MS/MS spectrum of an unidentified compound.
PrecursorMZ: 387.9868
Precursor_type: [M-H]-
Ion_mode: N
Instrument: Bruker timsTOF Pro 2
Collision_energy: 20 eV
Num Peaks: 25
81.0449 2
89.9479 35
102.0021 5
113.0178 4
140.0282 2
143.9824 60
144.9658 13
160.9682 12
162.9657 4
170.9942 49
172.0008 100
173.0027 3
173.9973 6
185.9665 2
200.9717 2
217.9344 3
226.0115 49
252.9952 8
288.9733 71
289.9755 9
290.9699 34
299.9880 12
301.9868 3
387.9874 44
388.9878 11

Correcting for [M-H]-, the parent compound comes out at 387.9868 + 1.0073 = 388.9941 Da.
10 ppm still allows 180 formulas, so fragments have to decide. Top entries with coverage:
C16H8FN3O4S2 +0.1 ppm, 98%
C13H13Cl2N5OS2 +0.6 ppm, 98%
C9H13F5NO4PS2 -0.8 ppm, 97%
C12H13ClN5O2PS2 +1.0 ppm, 98%
C13H12ClF4NO2S2 +1.7 ppm, 95%
Coverage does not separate C13H13Cl2N5OS2 from C16H8FN3O4S2; the formula is C13H13Cl2N5OS2 (+0.6 ppm, RDBE 9).
What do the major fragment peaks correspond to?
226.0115 C8H8N3OS2-, loss of C5H4Cl2N2
172.0008 C5H6N3S2-, loss of C8H6Cl2N2O
160.9682 C5H3Cl2N2-, loss of C8H9N3OS2
143.9824 C4H4N2S2-, loss of C9H8Cl2N3O
102.0021 C3H4NOS-, loss of C10H8Cl2N4S
Bond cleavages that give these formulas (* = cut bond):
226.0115 *C(=O)C(C)Sc1nnc(NC2CC2)s1
172.0008 *Sc1nnc(NC2CC2)s1
160.9682 *Nc1ncc(Cl)cc1Cl
143.9824 *c1nnc(SC(*)C)s1
All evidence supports C13H13Cl2N5OS2 with the connectivity CC(Sc1nnc(NC2CC2)s1)C(=O)Nc1ncc(Cl)cc1Cl.
